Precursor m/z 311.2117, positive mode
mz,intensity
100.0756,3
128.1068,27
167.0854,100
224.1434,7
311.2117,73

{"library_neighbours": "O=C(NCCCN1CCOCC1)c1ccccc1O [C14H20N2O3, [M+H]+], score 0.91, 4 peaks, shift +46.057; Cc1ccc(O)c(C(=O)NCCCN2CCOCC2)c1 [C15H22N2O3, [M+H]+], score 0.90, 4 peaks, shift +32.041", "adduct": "[M+H]+", "neutral_mass": "310.2045", "formula": "C20H26N2O", "diagnostic_ions": "100.0756 = methylene-morpholinium", "smiles": "c1ccc(-c2ccc(CNCCCN3CCOCC3)cc2)cc1", "instrument": "Orbitrap ID-X", "collision_energy": "20% (normalized)"}
